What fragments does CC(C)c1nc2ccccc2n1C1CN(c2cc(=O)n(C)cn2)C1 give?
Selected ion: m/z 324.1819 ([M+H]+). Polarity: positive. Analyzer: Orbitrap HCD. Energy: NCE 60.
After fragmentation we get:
42.034 81 C2H4N+
44.049 19 C2H6N+
56.049 25 C3H6N+
59.060 11
71.060 15
94.028 13 C5H4NO+
109.039 100 C5H5N2O+
123.055 21 C6H7N2O+
136.050 9 C6H6N3O+
164.081 25 C8H10N3O+
187.123 13 C12H15N2+
